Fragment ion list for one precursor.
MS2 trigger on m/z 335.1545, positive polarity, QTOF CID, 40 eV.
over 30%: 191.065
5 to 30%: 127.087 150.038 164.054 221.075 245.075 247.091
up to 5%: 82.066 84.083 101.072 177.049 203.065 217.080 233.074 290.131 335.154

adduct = [M+H]+
formula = C16H22N4O2S
smiles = Cc1cccc2sc(N3CCOC(CN(C)CC(N)=O)C3)nc12
